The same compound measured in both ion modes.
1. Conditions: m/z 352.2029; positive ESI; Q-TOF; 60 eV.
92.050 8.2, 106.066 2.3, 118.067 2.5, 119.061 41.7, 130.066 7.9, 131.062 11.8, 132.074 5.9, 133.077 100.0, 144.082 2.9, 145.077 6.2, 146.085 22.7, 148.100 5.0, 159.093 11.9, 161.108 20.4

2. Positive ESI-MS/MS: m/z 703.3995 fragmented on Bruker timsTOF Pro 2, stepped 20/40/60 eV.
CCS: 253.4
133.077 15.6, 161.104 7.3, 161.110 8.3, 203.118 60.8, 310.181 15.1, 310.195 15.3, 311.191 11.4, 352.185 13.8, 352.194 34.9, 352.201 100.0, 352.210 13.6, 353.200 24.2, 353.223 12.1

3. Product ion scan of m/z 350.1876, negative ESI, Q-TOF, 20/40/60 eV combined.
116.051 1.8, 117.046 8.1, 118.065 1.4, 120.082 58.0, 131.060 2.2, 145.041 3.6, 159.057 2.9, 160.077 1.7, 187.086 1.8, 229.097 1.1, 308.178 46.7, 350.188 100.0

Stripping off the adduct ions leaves 351.1956 from 352.2029 as [M+H]+, 351.1961 from 703.3995 as [2M+H]+, 351.1949 from 350.1876 as [M-H]-.
Q: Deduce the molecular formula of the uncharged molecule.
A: C21H25N3O2
Q: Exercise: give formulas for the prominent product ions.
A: from the [2M+H]+ precursor, 352.201 C21H26N3O2+, 203.118 C12H15N2O+, 133.077 C8H9N2+
Q: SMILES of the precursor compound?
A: CC(=O)N1CCCN(CC(=O)Nc2ccc(C)c(C)c2)c2ccccc21
